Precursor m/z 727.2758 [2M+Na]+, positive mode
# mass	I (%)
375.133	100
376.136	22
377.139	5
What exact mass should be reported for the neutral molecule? 352.1423. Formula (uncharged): C20H20N2O4. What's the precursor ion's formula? C40H40N4NaO8+. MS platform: Bruker timsTOF Pro 2. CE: 40 eV. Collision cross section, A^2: 254.9.
